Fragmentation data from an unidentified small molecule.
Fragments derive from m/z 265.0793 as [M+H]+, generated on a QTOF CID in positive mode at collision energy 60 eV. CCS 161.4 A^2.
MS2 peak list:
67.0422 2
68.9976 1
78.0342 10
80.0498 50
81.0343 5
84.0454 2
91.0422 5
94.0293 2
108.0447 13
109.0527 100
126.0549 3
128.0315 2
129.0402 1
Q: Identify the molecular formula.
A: C13H10F2N2O2
Q: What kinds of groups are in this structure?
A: amide, benzene ring, pyridine, aryl fluoride
Q: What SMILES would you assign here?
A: Cn1ccc(C(=O)Nc2ccc(F)c(F)c2)cc1=O
